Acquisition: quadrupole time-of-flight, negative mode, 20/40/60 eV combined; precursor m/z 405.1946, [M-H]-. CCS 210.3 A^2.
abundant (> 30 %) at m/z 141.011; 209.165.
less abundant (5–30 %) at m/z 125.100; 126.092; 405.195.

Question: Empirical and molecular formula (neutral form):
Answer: C22H31ClN2O3
Question: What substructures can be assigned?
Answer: amide, benzene ring, piperidine, aryl chloride
Question: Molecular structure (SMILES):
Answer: Cc1cc(Cl)ccc1OC(C)C(=O)N1CCC(NC(=O)C2CCCCC2)CC1
